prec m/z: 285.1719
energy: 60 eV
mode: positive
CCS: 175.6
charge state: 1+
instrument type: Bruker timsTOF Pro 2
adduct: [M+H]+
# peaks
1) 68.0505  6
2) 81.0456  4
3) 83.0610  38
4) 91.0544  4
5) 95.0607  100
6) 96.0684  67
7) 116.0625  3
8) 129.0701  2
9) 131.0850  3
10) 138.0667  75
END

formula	C16H20N4O
smiles	Cn1cncc1CNC(=O)N1CCC(c2ccccc2)C1
